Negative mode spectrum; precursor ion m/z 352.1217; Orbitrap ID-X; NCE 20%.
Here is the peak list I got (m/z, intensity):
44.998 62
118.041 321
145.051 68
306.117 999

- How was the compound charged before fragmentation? [M+HCOO]-
- Monoisotopic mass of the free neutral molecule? 307.1245
- Which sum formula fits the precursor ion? C15H16F2N5O3-
- Key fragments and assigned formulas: 306.117 C14H14F2N5O-, 145.051 C7H5N4-
- Deduce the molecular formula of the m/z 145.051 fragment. C7H5N4-
- Mass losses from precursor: CH2O2 (formic acid from the adduct) to 306.117
- Molecular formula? C14H15F2N5O
- Unsaturation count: 9
- Functional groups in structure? amide, pyridine
- Write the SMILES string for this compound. O=C(NC1CCC(F)(F)CC1)c1cccnc1-n1cncn1
